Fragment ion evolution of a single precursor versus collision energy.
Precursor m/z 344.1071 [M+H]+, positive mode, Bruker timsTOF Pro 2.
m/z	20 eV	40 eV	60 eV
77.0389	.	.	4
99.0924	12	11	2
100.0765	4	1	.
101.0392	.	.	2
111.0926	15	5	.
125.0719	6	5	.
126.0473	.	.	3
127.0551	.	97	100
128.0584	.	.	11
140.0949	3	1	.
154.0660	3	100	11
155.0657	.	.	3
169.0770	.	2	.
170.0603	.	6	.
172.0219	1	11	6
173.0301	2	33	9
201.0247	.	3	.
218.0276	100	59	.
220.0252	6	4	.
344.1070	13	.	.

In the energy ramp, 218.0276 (C11H8NO2S+) starts as the base peak and 127.0551 (C10H7+) ends as it.
{"fragments": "218.0276 C11H8NO2S+, 173.0301 C10H7NS+, 172.0219 C10H6NS+, 154.0660 C11H8N+, 127.0551 C10H7+, 111.0926 C6H11N2+, 99.0924 C5H11N2+", "formula": "C17H17N3O3S", "smiles": "CCCCc1noc(CN2c3cccc4cccc(c34)S2(=O)=O)n1"}
